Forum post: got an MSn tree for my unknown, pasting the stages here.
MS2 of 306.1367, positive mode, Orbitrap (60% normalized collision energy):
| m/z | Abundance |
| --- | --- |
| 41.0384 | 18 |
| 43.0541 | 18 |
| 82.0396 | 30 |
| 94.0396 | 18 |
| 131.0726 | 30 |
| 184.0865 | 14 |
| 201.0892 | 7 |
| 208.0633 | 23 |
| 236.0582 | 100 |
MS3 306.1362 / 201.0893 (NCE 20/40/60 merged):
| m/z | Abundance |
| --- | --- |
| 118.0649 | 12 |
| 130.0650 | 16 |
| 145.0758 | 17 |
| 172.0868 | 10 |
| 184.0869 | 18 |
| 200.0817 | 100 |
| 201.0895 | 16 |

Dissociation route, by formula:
C16H21ClN3O+, minus C5H10Cl gives C11H11N3O+
Question: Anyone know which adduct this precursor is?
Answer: [M+H]+
Question: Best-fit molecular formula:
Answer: C16H20ClN3O
Question: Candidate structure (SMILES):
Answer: c1(NCCC(C)C)nccn(-c2cccc(Cl)c2C)c1=O
